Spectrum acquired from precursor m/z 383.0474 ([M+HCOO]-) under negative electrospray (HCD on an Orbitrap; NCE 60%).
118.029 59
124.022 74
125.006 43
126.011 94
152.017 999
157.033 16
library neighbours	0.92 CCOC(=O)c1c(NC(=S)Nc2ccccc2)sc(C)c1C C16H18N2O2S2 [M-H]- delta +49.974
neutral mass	338.0492
candidate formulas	C15H15ClN2O3S (0.0 ppm), C9H14ClF3N2O6 (-0.2 ppm), C12H18O7S2 (-0.6 ppm); 62 CHNOPSFCl formulas within 5 ppm
formula	C15H15ClN2O3S
fragments	152.017 C7H6NOS-, 126.011 C6H5ClN-, 125.006 C6H5OS-, 124.022 C6H6NS-, 118.029 C7H4NO-
rdbe	9
groups	ester, methoxy, urea, benzene ring, thiophene, aryl chloride
smiles	c1(C(=O)OC)c(NC(=O)Nc2cccc(Cl)c2)sc(C)c1C
name	methyl 2-{[(3-chloroanilino)carbonyl]amino}-4,5-dimethyl-3-thiophenecarboxylate
